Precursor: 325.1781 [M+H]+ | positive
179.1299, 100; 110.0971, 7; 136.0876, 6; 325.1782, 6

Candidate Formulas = C17H20N6O (+3.0 ppm), C19H26F2S (-4.6 ppm), C14H30ClN2O2P (-7.8 ppm); 34 CHNOPSFCl formulas within 10 ppm
Formula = C17H20N6O
Fragments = 179.1299 C9H15N4+, 136.0876 C7H10N3+, 110.0971 C7H12N+
Rdbe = 11
Smiles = c1ccc(-c2noc(CN3CCCC(Cn4cncn4)C3)n2)cc1
Instrument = Bruker timsTOF Pro 2
Collision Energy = stepped 20/40/60 eV
Ccs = 178.0
